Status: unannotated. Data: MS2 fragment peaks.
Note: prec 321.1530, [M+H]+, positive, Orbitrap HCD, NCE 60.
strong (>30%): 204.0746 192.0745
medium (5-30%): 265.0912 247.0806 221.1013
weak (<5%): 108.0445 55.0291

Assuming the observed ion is [M+H]+, M is 321.1530 - 1.0073 = 320.1457 Da.
Tolerance 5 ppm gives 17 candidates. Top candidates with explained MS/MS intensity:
C11H16N10O2 -0.1 ppm, 100%
C13H19F3N4O2 -0.9 ppm, 100%
C11H24N6OS2 +1.3 ppm, 100%
Tie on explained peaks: C13H19F3N4O2 vs C11H16N10O2. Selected C13H19F3N4O2 at -0.9 ppm, RDBE 5.
Fragments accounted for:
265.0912 C9H12F3N4O2+, loss of butene (C4H8)
247.0806 C9H10F3N4O+, loss of C4H10O
221.1013 C8H12F3N4+, loss of C5H8O2 (Boc group as isobutene + CO2)
204.0746 C8H9F3N3+, loss of C5H11NO2
192.0745 C7H9F3N3+, loss of C6H11NO2
Substructures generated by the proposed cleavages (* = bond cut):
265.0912 *OC(=O)NCc1nnc2n1CC(C(F)(F)F)CC2
247.0806 *C(=O)NCc1nnc2n1CC(C(F)(F)F)CC2
221.1013 *NCc1nnc2n1CC(C(F)(F)F)CC2
204.0746 *Cc1nnc2n1CC(C(F)(F)F)CC2
Identified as CC(C)(C)OC(=O)NCc1nnc2n1CC(C(F)(F)F)CC2 (molecular formula C13H19F3N4O2).
